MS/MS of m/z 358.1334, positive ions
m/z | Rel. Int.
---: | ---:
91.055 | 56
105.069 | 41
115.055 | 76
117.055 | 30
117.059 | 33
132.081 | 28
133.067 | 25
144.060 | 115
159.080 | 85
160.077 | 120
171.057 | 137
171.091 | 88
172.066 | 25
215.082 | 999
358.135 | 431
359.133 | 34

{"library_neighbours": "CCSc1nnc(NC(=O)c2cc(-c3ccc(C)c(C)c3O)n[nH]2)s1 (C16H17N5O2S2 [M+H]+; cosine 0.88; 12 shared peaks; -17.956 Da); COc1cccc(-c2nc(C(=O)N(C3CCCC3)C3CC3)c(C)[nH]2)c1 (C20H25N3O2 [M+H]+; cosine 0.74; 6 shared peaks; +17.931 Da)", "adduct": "[M+H]+", "neutral_mass": "357.1259", "candidate_formulas": "C17H19N5O2S (+0.5 ppm), C12H22F3N5S2 (-2.1 ppm), C14H23ClF3N3S (+2.2 ppm), C9H18ClF2N9O2 (+5.9 ppm), C19H17F2N3O2 (-7.7 ppm); 75 CHNOPSFCl formulas within 10 ppm", "formula": "C17H19N5O2S", "fragments": "215.082 C12H11N2O2+, 171.057 C10H7N2O+, 144.060 C5H10N3S+", "smiles": "Cc1ccc(-c2cc(C(=O)Nc3nnc(C(C)C)s3)[nH]n2)c(O)c1C", "instrument": "Bruker timsTOF Pro 2", "collision_energy": "stepped 20/40/60 eV", "ccs": "189.9"}
